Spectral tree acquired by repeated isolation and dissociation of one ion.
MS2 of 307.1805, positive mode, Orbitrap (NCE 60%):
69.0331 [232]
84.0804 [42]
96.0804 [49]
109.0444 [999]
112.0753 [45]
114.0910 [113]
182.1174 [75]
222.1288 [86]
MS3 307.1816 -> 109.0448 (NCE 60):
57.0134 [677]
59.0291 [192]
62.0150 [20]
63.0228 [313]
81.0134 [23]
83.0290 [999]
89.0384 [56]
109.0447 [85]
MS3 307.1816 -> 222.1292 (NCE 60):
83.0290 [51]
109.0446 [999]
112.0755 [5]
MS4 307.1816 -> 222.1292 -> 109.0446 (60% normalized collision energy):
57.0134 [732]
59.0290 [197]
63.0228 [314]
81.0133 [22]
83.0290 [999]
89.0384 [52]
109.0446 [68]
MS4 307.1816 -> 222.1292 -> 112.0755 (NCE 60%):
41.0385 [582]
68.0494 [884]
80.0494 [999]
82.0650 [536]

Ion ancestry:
C17H24FN2O2+ -(C10H18N2O2)-> C7H6F+
C17H24FN2O2+ -(C4H7NO)-> C13H17FNO+ -(C6H11NO)-> C7H6F+
C17H24FN2O2+ -(C4H7NO)-> C13H17FNO+ -(C7H7F)-> C6H10NO+
1. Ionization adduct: [M+H]+
2. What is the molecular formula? C17H23FN2O2
3. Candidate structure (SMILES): O=C(NC1CN(Cc2cccc(F)c2)CCC1CO)C1CC1
